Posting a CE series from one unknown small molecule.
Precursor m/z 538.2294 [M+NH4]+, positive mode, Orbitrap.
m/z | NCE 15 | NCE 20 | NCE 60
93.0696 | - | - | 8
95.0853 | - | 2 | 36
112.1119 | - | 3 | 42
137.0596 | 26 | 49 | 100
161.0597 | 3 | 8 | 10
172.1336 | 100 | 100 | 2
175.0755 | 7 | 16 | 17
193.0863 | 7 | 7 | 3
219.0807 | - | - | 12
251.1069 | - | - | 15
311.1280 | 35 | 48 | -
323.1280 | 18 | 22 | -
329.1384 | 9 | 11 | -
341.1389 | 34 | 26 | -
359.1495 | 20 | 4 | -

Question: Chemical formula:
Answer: C26H32O11
Question: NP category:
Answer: Shikimates and Phenylpropanoids > Lignans
Question: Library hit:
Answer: Dehydrodiconiferyl alcohol 4-O-beta-D-glucopyranoside
Question: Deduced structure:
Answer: COc1cc(C2Oc3c(OC)cc(C=CCO)cc3C2CO)ccc1OC1OC(CO)C(O)C(O)C1O
Question: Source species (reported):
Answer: Pedicularis torta, Pedicularis longiflora
